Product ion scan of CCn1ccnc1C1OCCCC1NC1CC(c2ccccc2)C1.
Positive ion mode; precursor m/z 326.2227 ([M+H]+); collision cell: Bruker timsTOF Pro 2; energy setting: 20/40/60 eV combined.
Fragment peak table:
81.0460:6; 82.0539:6; 91.0554:17; 109.0771:18; 111.0920:3; 116.0629:5; 129.0709:3; 131.0865:14; 149.1083:3; 151.0875:9; 179.1185:62; 326.2233:100
CCS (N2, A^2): 182.8
